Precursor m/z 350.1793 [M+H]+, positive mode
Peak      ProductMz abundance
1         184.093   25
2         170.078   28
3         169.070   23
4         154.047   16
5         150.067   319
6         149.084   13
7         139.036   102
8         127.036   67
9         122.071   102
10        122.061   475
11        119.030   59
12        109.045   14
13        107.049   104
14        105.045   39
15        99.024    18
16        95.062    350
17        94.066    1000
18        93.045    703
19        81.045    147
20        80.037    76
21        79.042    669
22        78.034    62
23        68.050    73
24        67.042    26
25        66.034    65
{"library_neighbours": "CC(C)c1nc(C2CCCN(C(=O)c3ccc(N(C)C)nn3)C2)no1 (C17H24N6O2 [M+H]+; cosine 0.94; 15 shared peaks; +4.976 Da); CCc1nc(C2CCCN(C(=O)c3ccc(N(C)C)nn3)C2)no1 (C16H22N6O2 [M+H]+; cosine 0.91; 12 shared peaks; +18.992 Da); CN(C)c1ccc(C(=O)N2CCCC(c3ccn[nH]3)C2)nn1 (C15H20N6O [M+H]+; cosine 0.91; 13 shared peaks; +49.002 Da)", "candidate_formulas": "C17H21F2N5O (+1.7 ppm), C13H26F3NO6 (+2.3 ppm), C15H26F2N3O2P (-3.0 ppm), C17H29F2NS2 (+3.1 ppm), C16H29Cl2N3O (+9.3 ppm); 39 CHNOPSFCl formulas within 10 ppm", "formula": "C17H21F2N5O", "fragments": "150.067 C7H8N3O+; 93.045 C5H5N2+; 81.045 C4H5N2+", "groups": "amide, tertiary amine, benzene ring, aryl fluoride", "smiles": "CN(C)c1ccc(C(=O)NCC(c2c(F)cccc2F)N(C)C)nn1", "instrument": "Bruker timsTOF Pro 2", "collision_energy": "60 eV", "ccs": "182.5"}
